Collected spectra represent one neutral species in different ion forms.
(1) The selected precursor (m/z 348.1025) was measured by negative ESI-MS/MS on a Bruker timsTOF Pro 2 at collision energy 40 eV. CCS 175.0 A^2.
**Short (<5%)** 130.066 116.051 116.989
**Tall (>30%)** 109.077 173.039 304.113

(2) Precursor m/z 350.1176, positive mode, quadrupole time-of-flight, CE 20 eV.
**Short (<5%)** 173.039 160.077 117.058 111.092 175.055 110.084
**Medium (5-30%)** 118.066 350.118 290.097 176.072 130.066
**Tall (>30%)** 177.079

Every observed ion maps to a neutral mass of 349.1098 from 348.1025 as [M-H]-; 349.1103 from 350.1176 as [M+H]+.
1. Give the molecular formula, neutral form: C16H19N3O4S
2. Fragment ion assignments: from the [M-H]- precursor, 304.113 C15H18N3O2S-, 173.039 C6H9N2O2S-, 130.066 C9H8N-, 116.051 C8H6N-, 109.077 C6H9N2-
3. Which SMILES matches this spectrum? CCc1nn(C)cc1S(=O)(=O)N1CC(CC(=O)O)c2ccccc21
